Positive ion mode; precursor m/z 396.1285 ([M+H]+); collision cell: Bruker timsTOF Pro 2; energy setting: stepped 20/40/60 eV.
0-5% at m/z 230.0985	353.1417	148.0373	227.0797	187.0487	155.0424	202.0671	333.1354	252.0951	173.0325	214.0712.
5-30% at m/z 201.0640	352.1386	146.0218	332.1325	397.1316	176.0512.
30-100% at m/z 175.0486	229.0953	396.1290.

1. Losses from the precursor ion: CO2 (carbon dioxide) to 352.1386
2. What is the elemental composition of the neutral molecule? C17H16F3N5O3
3. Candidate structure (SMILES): O=C(O)c1cnc(C(=O)NC2CCN(c3ccc(C(F)(F)F)cn3)CC2)cn1
4. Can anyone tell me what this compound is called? 5-({1-[5-(trifluoromethyl)pyridin-2-yl]piperidin-4-yl}carbamoyl)pyrazine-2-carboxylic acid
